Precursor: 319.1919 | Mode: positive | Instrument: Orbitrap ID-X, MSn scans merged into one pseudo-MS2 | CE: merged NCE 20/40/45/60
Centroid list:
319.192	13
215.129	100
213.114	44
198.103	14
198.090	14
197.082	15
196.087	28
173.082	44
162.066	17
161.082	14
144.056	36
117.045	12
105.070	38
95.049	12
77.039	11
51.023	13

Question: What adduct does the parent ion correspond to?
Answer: [M+H]+
Question: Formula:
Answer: C20H22N4
Question: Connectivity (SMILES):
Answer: CC(Nc1nc(N2CCCC2)nc2ccccc12)c1ccccc1
Question: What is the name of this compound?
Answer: importazole
